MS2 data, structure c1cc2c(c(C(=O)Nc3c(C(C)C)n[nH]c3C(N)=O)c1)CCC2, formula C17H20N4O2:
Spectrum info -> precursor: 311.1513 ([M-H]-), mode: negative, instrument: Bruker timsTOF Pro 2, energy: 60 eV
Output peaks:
- over 30%: 150.0676 [C7H8N3O-] 108.0213 [C4H2N3O-] 133.0522 [C6H5N4-] 133.0159 [C5HN4O-] 250.0992 [C15H12N3O-]
- 5 to 30%: 249.0775 [C14H9N4O-] 224.0826 [C13H10N3O-] 117.0707 [C9H9-] 134.0354 [C6H4N3O-] 149.0829 [C7H9N4-] 124.0865 [C6H10N3-] 134.0597 [C8H8NO-] 135.0439 278.0907 148.0749 [C9H10NO-] 223.0765 222.0684 [C13H8N3O-] 250.0901 225.0916 170.0619
Ion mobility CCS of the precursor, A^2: 179.2
